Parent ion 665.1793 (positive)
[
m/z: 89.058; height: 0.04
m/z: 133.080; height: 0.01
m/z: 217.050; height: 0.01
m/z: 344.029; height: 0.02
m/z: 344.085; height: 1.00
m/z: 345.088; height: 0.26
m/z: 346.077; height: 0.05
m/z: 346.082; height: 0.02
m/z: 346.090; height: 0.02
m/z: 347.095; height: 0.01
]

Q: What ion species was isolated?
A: [2M+Na]+
Q: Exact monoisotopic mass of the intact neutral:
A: 321.0947
Q: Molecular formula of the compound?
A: C15H16FN3O2S
Q: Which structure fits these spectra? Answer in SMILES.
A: Cc1nc(Cc2ccc(F)cc2)sc1C(=O)NC(C)C(N)=O
Q: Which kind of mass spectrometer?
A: Bruker timsTOF Pro 2
Q: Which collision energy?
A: 40 eV
Q: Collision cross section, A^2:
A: 241.8
